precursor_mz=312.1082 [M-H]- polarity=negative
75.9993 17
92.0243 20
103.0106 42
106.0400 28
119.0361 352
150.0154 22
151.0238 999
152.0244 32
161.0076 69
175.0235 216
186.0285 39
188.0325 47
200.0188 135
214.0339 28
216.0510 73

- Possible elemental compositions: C15H18ClF2N3 (-0.8 ppm), C13H14F3N5O (+1.4 ppm), C14H19NO7 (-2.2 ppm), C9H16N9O2P (-3.1 ppm), C13H20ClN5S (+8.6 ppm); 38 CHNOPSFCl formulas within 10 ppm
- What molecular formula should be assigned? C13H14F3N5O
- Annotated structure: Cc1cc(NC2C=CC(CO)C2)n2nc(C(F)(F)F)nc2n1
- Instrument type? Bruker timsTOF Pro 2
- Which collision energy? 60 eV
- CCS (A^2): 168.2
